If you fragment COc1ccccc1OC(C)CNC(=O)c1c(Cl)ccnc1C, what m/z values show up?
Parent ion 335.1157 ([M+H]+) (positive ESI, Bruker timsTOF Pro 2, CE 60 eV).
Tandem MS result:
- Strong [over 30%]: 126.011 [C6H5ClN+], 127.019, 161.071 [C9H9N2O+], 154.042, 177.103 [C10H13N2O+], 148.076 [C9H10NO+], 91.042 [C6H5N+], 197.048 [C9H10ClN2O+]
- Medium [5 to 30%]: 120.081 [C8H10N+], 141.032, 154.006 [C7H5ClNO+]
CCS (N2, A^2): 173.2
